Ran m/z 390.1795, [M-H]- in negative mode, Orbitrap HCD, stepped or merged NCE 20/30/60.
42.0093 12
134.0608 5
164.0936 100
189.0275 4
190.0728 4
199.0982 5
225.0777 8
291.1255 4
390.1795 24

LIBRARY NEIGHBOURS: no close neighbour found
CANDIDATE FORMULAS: C20H35Cl2NS (+0.1 ppm), C19H21N9O (-0.3 ppm), C18H25F4N3O2 (-3.9 ppm); 38 CHNOPSFCl formulas within 5 ppm
FORMULA: C19H21N9O
FRAGMENTS: 291.1255 C17H15N4O-, 225.0777 C12H9N4O-, 199.0982 C11H11N4-, 190.0728 C8H8N5O-, 164.0936 C7H10N5-
GROUPS: amide, benzene ring
SMILES: O=C(Nc1cccc(-c2n[nH]c(C3CC3)n2)c1)C1=C(C)N(C)c2nnnn2C1C
